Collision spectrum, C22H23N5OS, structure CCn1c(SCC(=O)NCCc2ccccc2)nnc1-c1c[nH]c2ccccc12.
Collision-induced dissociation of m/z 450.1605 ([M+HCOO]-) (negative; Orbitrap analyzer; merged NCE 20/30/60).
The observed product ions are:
mz[57.975] = 8 CNS-,
mz[141.045] = 68,
mz[174.078] = 5,
mz[211.098] = 39 C12H11N4-,
mz[214.032] = 9 C10H6N4S-,
mz[227.039] = 3 C11H7N4S-,
mz[241.056] = 5 C12H9N4S-,
mz[242.063] = 100,
mz[283.065] = 3 C14H11N4OS-,
mz[304.156] = 2,
mz[404.155] = 30 C22H22N5OS-
